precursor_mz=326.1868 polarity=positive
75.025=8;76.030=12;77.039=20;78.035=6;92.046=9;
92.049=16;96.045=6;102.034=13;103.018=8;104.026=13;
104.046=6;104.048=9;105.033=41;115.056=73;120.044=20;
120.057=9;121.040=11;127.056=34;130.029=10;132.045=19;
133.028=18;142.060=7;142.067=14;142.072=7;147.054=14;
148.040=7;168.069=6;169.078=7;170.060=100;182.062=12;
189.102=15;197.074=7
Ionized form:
[M+H]+
Which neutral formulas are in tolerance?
C19H23N3O2 (+1.5 ppm), C14H29FNO4P (-7.1 ppm), C12H28N3O5P (+8.8 ppm); 27 CHNOPSFCl formulas within 10 ppm
Candidate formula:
C19H23N3O2
Rings/DBs:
10
Q: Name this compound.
N1-(propan-2-yl)-N3-propyl-N1-(pyridin-3-yl)benzene-1,3-dicarboxamide
Structure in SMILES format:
CCCNC(=O)c1cccc(C(=O)N(c2cccnc2)C(C)C)c1
MS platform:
Bruker timsTOF Pro 2
CE:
60 eV
Collision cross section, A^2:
181.8
